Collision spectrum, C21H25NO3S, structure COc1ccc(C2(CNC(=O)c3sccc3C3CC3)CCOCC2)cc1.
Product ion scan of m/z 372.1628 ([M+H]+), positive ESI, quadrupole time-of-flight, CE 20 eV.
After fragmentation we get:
123.0265:10 [C7H7S+]
151.0217:88 [C8H7OS+]
153.0189:5
159.0809:10 [C11H11O+]
168.0483:77 [C8H10NOS+]
187.1120:16 [C13H15O+]
205.1230:7 [C13H17O2+]
264.1051:7 [C14H18NO2S+]
372.1635:100 [C21H26NO3S+]
Ion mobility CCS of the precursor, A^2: 187.9
